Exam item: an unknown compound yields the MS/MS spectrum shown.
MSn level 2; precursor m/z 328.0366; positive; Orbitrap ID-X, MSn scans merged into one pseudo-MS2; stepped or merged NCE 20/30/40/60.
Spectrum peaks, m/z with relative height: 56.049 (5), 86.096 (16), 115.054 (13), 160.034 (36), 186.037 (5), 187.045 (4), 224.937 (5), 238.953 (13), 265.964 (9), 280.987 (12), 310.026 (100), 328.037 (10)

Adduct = [M+H]+
Neutral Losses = H2O (water) to 310.026
Formula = C14H18BrNOS
Rdbe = 6
Groups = alcohol; tertiary amine; benzene ring; thiophene; aryl bromide
Smiles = CCN(CC)CC(O)c1cc2cc(Br)ccc2s1
